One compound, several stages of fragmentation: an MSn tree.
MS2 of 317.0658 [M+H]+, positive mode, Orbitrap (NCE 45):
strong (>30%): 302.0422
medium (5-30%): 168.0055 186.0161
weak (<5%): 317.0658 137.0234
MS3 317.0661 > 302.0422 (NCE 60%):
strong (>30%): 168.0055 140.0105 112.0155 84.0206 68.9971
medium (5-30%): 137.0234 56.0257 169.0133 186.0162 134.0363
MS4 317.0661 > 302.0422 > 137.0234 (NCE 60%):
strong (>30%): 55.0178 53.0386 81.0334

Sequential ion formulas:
C16H13O7+ -(CH3)-> C15H10O7+
formula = C16H12O7
smiles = c1(O)c(OC)c(O)cc2oc(-c3ccc(O)c(O)c3)cc(=O)c12
name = 6-Methoxyluteolin
